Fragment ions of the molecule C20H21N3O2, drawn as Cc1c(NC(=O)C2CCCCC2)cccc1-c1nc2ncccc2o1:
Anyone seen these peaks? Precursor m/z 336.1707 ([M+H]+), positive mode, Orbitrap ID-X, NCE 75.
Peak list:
strong (>30%): 196.0868
medium (5-30%): 55.0539 79.0412 83.0851 94.0283 112.0388 170.0836 180.0681 181.0759 197.0946 199.0866 226.0976 227.0815 336.1714
weak (<5%): 106.0646 318.1604
